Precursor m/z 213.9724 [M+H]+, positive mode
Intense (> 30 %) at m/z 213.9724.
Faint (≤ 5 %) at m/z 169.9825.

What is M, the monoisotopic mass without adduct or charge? 212.9651. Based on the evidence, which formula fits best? C8H4ClNO2S. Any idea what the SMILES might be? O=C(O)c1cc2c(Cl)cncc2s1. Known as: 4-chlorothieno[2,3-c]pyridine-2-carboxylic acid. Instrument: Orbitrap ID-X. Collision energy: 20% (normalized).
